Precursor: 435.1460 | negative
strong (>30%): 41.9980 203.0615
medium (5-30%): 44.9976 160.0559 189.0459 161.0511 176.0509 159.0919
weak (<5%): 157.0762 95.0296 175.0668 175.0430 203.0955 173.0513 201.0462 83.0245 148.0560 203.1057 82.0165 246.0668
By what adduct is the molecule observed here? [M+HCOO]-. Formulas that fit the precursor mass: C12H25F2N4O6P (-0.5 ppm), C17H22N6O3S (+1.0 ppm), C12H25F3N6OS2 (-1.4 ppm), C22H19FN4O2 (-3.6 ppm); 66 CHNOPSFCl formulas within 5 ppm. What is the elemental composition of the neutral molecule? C22H19FN4O2. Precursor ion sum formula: C23H20FN4O4-. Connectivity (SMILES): O=C(Cn1cnc(-c2ccc(F)cc2)cc1=O)NCCc1c[nH]c2ccccc12. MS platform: Orbitrap ID-X. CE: NCE 60%.
